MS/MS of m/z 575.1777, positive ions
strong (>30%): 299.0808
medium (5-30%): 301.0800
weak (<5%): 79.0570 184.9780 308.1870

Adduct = [2M+Na]+
Formula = C14H16N2O2S
Smiles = COC1CCN(C(=O)c2ccc3ncsc3c2)CC1
Instrument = Bruker timsTOF Pro 2
Collision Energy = 20/40/60 eV combined
Ccs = 244.5
